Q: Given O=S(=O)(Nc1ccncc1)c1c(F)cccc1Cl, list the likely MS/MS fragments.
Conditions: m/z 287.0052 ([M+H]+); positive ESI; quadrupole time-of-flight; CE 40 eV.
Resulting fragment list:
TALL: 94.0527 | MEDIUM: 67.0418 / 93.0450 | SHORT: 96.0446
Ion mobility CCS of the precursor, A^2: 157.6
